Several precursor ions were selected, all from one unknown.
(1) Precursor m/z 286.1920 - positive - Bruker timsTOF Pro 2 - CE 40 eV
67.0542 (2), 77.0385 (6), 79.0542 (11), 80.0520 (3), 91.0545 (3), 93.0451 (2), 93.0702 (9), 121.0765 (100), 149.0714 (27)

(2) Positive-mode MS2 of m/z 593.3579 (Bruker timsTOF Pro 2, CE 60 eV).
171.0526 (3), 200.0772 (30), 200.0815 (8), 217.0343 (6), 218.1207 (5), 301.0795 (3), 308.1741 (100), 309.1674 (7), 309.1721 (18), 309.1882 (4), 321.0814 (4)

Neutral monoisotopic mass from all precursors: 285.1847 from 286.1920 as [M+H]+; 285.1843 from 593.3579 as [2M+Na]+.
formula	C17H23N3O
fragments	from the [M+H]+ precursor, 149.0714 C8H9N2O+; 121.0765 C7H9N2+; 93.0702 C7H9+; 79.0542 C6H7+; 77.0385 C6H5+
smiles	Cc1nccc(CCC(=O)N2CC3(CCC3)C2C2CC2)n1
